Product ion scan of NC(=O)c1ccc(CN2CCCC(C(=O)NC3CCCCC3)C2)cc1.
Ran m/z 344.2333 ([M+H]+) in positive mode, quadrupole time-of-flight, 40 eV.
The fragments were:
[moz 344.233; abundance 92; annotation C20H30N3O2+ / moz 327.207; abundance 22; annotation C20H27N2O2+ / moz 245.129; abundance 374; annotation C14H17N2O2+ / moz 244.144; abundance 21; annotation C14H18N3O+ / moz 227.118; abundance 277; annotation C14H15N2O+ / moz 217.134; abundance 561; annotation C13H17N2O+ / moz 200.108; abundance 20; annotation C13H14NO+ / moz 177.103; abundance 89; annotation C10H13N2O+ / moz 134.061; abundance 999; annotation C8H8NO+ / moz 106.066; abundance 442; annotation C7H8N+ / moz 84.081; abundance 49; annotation C5H10N+]
CCS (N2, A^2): 193.6
